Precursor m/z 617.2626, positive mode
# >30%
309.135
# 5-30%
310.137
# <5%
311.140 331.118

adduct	[2M+H]+
formula	C17H16N4O2
instrument	Bruker timsTOF Pro 2
collision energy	20 eV
ccs	251.2
